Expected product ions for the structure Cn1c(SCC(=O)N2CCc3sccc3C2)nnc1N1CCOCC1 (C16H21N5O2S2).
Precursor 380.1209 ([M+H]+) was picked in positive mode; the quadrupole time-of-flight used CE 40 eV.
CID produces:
STRONG, 30-100%: 168.077, 241.076 [C9H13N4O2S+] | MEDIUM, 5-30%: 114.055, 127.087, 138.037 [C7H8NS+], 199.065 [C7H11N4OS+] | WEAK, 0-5%: 112.076, 123.027 [C7H7S+], 152.053 [C8H10NS+], 169.109 [C7H13N4O+], 243.073
CCS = 193.8
